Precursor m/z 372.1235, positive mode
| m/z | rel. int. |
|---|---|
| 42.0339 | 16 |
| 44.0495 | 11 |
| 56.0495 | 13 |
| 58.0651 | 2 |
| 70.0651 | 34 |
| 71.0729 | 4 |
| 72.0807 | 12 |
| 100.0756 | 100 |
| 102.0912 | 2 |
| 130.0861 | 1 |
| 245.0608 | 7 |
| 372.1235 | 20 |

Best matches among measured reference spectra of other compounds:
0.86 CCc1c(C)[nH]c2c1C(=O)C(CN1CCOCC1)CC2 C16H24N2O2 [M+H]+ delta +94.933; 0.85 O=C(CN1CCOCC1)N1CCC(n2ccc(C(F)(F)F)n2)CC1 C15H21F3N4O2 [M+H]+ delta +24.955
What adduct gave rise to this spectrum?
[M+H]+
Elemental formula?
C17H23Cl2N3O2
Formula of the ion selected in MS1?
C17H24Cl2N3O2+
Molecular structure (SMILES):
CN1CCOC(C(=O)N2CCCN(c3ccc(Cl)c(Cl)c3)CC2)C1
MS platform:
Orbitrap ID-X, MSn scans merged into one pseudo-MS2
CE:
merged NCE 20/40/45/60
